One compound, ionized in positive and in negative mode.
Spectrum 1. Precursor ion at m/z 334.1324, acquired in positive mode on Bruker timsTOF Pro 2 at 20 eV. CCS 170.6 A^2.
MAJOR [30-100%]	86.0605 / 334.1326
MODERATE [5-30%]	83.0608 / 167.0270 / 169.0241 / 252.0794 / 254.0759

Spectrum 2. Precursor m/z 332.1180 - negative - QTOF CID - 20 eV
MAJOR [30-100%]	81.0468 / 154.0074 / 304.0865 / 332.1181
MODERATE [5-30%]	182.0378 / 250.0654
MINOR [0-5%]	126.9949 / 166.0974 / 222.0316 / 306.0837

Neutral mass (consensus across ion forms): 333.1251 from 334.1324 as [M+H]+; 333.1253 from 332.1180 as [M-H]-
formula	C17H20ClN3O2
fragments	from the [M+H]+ precursor, 252.0794 C13H15ClNO2+; 167.0270 C9H8ClO+; 86.0605 C4H8NO+; 83.0608 C4H7N2+
smiles	c1ccc2c(c1Cl)OCCC2NC(=O)CCCn1ccnc1C
